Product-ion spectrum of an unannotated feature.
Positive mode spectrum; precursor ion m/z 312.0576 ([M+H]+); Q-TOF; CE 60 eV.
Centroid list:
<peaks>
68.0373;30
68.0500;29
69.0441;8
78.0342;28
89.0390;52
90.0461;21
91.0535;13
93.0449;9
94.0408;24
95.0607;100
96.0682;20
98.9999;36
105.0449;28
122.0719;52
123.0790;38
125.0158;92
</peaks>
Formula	C13H14ClN3O2S
Groups	aniline nitrogen; sulfonamide; benzene ring; pyrazole; aryl chloride
Smiles	Cc1cccc(S(=O)(=O)N2CCCc3n[nH]cc32)c1Cl
Name	4-(2-chloro-3-methylbenzenesulfonyl)-2H,4H,5H,6H,7H-pyrazolo[4,3-b]pyridine
